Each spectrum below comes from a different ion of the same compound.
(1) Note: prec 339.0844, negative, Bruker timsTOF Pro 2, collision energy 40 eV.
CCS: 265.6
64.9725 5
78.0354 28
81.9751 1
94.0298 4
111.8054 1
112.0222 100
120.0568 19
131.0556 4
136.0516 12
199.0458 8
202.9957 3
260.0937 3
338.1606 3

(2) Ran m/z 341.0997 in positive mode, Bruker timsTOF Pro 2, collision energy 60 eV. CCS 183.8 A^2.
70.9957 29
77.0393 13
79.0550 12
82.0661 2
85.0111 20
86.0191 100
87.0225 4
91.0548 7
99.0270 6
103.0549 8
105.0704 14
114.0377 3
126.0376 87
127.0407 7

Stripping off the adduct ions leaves 340.0917 from 339.0844 as [M-H]-; 340.0924 from 341.0997 as [M+H]+.
{"formula": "C15H20N2O3S2", "fragments": "from the [M-H]- precursor, 120.0568 C8H8O-; 112.0222 C5H6NS-", "smiles": "COc1c(C)cc(S(=O)(=O)NCc2nc(C)c(C)s2)cc1C"}
